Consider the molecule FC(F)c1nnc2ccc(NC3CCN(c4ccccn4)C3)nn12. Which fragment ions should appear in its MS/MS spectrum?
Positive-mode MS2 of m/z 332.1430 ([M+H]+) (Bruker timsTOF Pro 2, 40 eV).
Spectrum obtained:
high [>30%]:
145.076 [C9H9N2+]
mid [5-30%]:
187.098, 160.087 [C9H10N3+], 147.092 [C9H11N2+], 132.068, 119.061 [C7H7N2+], 118.066 [C8H8N+], 107.061 [C6H7N2+], 78.034 [C5H4N+]
low [<5%]:
170.071, 131.062 [C8H7N2+], 130.065 [C9H8N+]
